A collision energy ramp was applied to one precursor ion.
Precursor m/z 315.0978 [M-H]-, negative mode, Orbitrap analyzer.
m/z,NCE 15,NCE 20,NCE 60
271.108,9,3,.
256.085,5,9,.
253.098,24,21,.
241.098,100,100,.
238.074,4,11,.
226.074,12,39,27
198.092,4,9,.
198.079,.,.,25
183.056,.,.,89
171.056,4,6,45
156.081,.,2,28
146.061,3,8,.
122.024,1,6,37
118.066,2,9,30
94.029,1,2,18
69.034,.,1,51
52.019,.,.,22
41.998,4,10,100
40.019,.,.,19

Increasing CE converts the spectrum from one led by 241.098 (C14H13N2O2-) to one led by 41.998 (CNO-).
Question: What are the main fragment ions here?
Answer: 253.098 C15H13N2O2-; 241.098 C14H13N2O2-; 238.074 C14H10N2O2-; 226.074 C13H10N2O2-; 183.056 C11H7N2O-; 122.024 C6H4NO2-; 118.066 C8H8N-; 94.029 C5H4NO-
Question: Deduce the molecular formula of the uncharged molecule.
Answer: C16H16N2O5
Question: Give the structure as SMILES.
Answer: CC(NC(=O)c1noc2c1COCC2)(C(=O)O)c1ccccc1
